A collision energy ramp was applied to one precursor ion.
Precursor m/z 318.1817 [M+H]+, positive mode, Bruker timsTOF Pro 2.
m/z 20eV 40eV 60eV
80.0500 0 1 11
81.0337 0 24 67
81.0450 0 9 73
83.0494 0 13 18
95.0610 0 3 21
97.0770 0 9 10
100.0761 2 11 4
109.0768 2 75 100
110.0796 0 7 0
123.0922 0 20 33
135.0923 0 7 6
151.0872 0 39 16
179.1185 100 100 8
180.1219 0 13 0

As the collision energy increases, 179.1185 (C10H15N2O+) gives way to 109.0768 (C6H9N2+) as the dominant ion.
{"fragments": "179.1185 C10H15N2O+, 151.0872 C8H11N2O+, 123.0922 C7H11N2+, 109.0768 C6H9N2+, 100.0761 C5H10NO+, 97.0770 C5H9N2+, 95.0610 C5H7N2+, 83.0494 C5H7O+", "formula": "C17H23N3O3", "smiles": "c1(C2OCCCC2NC(=O)CCc2ccco2)cnn(CC)c1"}
